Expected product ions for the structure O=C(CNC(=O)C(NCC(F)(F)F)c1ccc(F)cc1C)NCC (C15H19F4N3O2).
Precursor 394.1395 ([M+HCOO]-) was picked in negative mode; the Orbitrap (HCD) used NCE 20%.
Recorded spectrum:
[
348.1336 (100) C15H18F4N3O2-
127.0508 (74) C5H7N2O2-
160.0563 (7) C10H7FN-
288.1151 (5) C15H15FN3O2-
308.1213 (3) C15H16F2N3O2-
44.9977 (2)
]
